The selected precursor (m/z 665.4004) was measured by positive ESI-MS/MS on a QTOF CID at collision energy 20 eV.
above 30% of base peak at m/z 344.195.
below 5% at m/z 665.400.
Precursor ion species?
[2M+Na]+
Molecular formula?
C17H27N3O3
Write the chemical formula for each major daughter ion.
344.195 C17H27N3NaO3+
